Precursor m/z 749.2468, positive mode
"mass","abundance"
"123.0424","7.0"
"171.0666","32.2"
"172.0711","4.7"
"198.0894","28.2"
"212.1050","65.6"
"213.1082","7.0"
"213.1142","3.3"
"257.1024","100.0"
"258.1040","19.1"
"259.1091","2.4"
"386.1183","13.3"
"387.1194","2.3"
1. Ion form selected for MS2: [2M+Na]+
2. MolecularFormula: C19H19F2NO4
3. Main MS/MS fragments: 212.1050 C12H15NNaO+, 198.0894 C11H13NNaO+, 123.0424 C5H8NaO2+
4. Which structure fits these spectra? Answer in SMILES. CC(CNC(=O)C(Oc1ccc(F)c(F)c1)c1ccccc1)CC(=O)O
5. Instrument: Bruker timsTOF Pro 2
6. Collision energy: 60 eV
7. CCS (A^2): 268.6
